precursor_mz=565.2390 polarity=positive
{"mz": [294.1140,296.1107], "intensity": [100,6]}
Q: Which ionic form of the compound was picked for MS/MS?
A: [2M+Na]+
Q: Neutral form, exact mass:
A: 271.1242
Q: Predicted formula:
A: C13H21NO3S
Q: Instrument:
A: Bruker timsTOF Pro 2
Q: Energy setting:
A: 20/40/60 eV combined
Q: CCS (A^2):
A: 255.9
